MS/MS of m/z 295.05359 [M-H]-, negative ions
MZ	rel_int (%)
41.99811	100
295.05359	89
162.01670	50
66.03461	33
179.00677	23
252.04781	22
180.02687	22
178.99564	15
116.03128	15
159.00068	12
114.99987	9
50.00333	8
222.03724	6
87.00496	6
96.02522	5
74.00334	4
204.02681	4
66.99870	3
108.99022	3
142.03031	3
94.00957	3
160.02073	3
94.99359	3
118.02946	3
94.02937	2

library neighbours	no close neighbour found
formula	C10H11F3N2O5
class	Pyrimidine nucleosides / Pyrimidine 2-deoxyribonucleosides
smiles	O=c1[nH]c(=O)n(C2CC(O)C(CO)O2)cc1C(F)(F)F
name	Trifluridine
instrument	Orbitrap ID-X, MSn scans merged into one pseudo-MS2
collision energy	NCE 20/30/40/60 merged
